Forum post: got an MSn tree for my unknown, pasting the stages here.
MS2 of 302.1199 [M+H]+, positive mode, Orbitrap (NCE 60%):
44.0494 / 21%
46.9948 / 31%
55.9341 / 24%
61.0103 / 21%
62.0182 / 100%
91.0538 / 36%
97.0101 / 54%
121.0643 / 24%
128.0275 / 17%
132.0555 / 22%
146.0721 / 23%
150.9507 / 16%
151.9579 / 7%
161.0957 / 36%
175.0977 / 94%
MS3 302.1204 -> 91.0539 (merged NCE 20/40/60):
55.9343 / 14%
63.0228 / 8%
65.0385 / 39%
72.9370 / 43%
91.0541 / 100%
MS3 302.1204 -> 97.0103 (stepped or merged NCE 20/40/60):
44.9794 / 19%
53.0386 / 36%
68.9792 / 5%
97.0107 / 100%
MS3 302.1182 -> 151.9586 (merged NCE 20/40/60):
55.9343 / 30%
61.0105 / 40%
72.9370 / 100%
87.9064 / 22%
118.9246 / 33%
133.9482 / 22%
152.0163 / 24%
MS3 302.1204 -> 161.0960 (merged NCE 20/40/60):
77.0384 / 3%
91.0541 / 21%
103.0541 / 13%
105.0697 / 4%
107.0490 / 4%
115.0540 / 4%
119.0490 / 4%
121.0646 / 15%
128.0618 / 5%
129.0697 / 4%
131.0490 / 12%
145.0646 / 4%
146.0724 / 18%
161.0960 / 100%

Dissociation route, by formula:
C17H20NO2S+ -(C10H13NO2S)-> C7H7+
C17H20NO2S+ -(C12H15NO2)-> C5H5S+
C17H20NO2S+ -(C6H7NOS)-> C11H13O+
1. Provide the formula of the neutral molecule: C17H19NO2S
2. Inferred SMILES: C(=O)(Cc1cccs1)N1CCC(c2ccc(OC)cc2)C1
